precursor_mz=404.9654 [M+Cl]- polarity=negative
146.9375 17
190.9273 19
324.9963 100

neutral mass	369.9946
candidate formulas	C11H7FN6O4S2 (+1.6 ppm), C13H9Cl2FN6S (-2.8 ppm), C15H12Cl2N2O3S (+3.9 ppm); 92 CHNOPSFCl formulas within 5 ppm
formula	C15H12Cl2N2O3S
precursor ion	C15H12Cl3N2O3S-
smiles	O=C(NCC1CN(c2ccc(Cl)c(Cl)c2)C(=O)O1)c1cccs1
instrument	Orbitrap ID-X
collision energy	20% (normalized)
